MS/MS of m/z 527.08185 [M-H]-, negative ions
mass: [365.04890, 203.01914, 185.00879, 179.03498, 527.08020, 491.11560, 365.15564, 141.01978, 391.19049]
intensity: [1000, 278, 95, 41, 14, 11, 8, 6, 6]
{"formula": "C25H20O13", "neutral_losses": "C9H6O3 (a caffeoyl unit) to 365.04890", "rdbe": "16", "smiles": "O=C(C=Cc1ccc(O)c(O)c1)OC1C=C(C(=O)O)OC(C(=O)O)C1OC(=O)C=Cc1ccc(O)c(O)c1", "name": "(2S,3R,4R)-3,4-bis[[(E)-3-(3,4-dihydroxyphenyl)prop-2-enoyl]oxy]-3,4-dihydro-2H-pyran-2,6-dicarboxylic acid", "instrument": "Orbitrap ID-X", "collision_energy": "15% (normalized)"}
